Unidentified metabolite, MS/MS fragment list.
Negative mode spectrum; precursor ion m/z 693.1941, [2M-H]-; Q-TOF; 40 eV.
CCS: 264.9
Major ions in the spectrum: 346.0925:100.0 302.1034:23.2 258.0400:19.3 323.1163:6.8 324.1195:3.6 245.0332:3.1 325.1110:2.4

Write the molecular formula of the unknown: C17H17NO7
2D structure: COc1cc(C(=O)NCc2cc(C(=O)O)c(C)o2)cc2c1OCCO2
